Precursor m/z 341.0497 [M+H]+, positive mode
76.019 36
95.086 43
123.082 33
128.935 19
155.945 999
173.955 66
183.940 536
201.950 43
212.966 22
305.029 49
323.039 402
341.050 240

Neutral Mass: 340.0423
Formula: C14H17BrN2O3
Precursor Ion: C14H18BrN2O3+
Neutral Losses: H2O (water) to 323.039, H4O2 (two waters) to 305.029
Smiles: O=C(O)CCC1CCCCN1C(=O)c1ccc(Br)cn1
Name: 3-[1-(5-bromopyridine-2-carbonyl)piperidin-2-yl]propanoic acid
Instrument: Bruker timsTOF Pro 2
Collision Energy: stepped 20/40/60 eV
Ccs: 166.3
